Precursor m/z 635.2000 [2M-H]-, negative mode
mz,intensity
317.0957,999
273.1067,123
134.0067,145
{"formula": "C16H18N2O3S", "precursor_ion": "C32H35N4O6S2-", "fragments": "273.1067 C15H17N2OS-, 134.0067 C7H4NS-", "groups": "carboxylic acid; amide; pyridine; piperidine; thiophene", "smiles": "O=C(O)CCC1CCCCN1C(=O)c1cnc2ccsc2c1", "instrument": "Bruker timsTOF Pro 2", "collision_energy": "20/40/60 eV combined", "ccs": "237.3"}
